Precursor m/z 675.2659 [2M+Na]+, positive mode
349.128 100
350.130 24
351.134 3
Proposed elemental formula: C17H18N4O3. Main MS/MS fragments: 349.128 C17H18N4NaO3+. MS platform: Bruker timsTOF Pro 2. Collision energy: 40 eV. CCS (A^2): 255.1.
